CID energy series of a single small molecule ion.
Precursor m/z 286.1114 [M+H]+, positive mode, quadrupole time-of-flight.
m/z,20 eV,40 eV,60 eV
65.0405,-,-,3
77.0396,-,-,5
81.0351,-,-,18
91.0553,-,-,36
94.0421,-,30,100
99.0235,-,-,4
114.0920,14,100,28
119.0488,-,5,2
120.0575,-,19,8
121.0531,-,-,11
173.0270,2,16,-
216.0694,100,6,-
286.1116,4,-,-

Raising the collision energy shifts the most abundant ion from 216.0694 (C9H14NO3S+) to 94.0421 (C6H6O+).
- Major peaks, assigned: 216.0694 C9H14NO3S+; 173.0270 C7H9O3S+; 120.0575 C8H8O+; 114.0920 C6H12NO+; 94.0421 C6H6O+; 91.0553 C7H7+; 81.0351 C5H5O+
- Give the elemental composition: C13H19NO4S
- SMILES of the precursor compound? CCCC(=O)NCCOc1ccc(S(C)(=O)=O)cc1
